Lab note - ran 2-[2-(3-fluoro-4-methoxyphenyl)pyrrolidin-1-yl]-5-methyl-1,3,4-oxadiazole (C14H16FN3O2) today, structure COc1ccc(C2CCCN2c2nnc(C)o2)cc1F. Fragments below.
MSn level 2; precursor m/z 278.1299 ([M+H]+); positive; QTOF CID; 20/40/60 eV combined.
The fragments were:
109.045 27 C7H6F+
127.055 11 C10H7+
133.045 9 C9H6F+
139.056 36 C8H8FO+
146.053 12 C10H7F+
147.061 27 C10H8F+
148.068 17 C10H9F+
149.040 18 C9H6FO+
152.082 16 C7H10N3O+
164.064 20
179.087 100 C11H12FO+
278.131 79 C14H17FN3O2+
